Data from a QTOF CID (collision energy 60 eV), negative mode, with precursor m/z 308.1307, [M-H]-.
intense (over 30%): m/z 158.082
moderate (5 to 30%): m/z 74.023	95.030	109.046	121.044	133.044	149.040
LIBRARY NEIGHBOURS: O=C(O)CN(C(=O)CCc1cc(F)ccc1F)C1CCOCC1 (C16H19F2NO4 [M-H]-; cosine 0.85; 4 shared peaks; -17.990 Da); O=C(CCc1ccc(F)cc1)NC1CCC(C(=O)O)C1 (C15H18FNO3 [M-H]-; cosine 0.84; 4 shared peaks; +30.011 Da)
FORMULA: C16H20FNO4
SMILES: O=C(O)CN(C(=O)CCc1ccc(F)cc1)C1CCOCC1
